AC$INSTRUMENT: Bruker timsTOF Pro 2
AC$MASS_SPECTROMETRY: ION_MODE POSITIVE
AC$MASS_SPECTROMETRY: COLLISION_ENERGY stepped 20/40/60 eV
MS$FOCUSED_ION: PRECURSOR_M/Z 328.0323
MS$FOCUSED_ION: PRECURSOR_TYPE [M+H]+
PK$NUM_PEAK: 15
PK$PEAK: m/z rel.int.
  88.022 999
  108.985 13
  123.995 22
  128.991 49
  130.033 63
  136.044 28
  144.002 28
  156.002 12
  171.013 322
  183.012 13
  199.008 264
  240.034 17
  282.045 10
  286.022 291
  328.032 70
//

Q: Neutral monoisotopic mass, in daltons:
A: 327.0245
Q: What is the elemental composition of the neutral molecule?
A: C13H11ClFN3O2S
Q: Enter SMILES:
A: CC(=O)N1CSCC1c1nc(-c2cccc(Cl)c2F)no1
Q: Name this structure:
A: 1-{4-[3-(3-chloro-2-fluorophenyl)-1,2,4-oxadiazol-5-yl]-1,3-thiazolidin-3-yl}ethan-1-one
